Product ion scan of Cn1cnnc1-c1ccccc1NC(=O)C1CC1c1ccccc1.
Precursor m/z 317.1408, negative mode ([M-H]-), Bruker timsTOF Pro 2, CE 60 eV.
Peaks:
mz_values: [173.082, 159.066, 158.060, 156.057, 117.070, 117.046, 102.034]
intensity_values: [12, 76, 100, 21, 7, 30, 34]
